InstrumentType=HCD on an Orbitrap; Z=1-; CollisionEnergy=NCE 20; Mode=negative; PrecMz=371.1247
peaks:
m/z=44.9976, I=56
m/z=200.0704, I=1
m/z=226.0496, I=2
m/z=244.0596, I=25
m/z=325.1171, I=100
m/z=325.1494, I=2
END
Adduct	[M+HCOO]-
Formula	C18H18N2O4
Precursor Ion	C19H19N2O6-
Smiles	CC(C)CNC(=O)c1ccc2c(c1)C(=O)N(Cc1ccco1)C2=O
